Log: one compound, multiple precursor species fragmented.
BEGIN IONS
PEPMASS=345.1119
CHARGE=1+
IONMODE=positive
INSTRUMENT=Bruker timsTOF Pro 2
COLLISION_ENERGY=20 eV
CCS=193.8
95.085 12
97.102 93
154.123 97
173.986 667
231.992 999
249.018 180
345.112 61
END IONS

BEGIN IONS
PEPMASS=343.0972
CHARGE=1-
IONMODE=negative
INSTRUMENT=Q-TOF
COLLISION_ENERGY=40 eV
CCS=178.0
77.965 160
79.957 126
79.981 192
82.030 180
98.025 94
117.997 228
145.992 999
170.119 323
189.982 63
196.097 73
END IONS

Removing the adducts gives 344.1046 from 345.1119 as [M+H]+, 344.1045 from 343.0972 as [M-H]-.
Formula	C14H20N2O6S
Fragments	from the [M+H]+ precursor, 249.018 C7H9N2O6S+; 231.992 C7H6NO6S+; 173.986 C5H4NO4S+; 154.123 C9H16NO+; 97.102 C7H13+
Smiles	CC1CCC(NC(=O)COC(=O)c2ccc(S(N)(=O)=O)o2)CC1
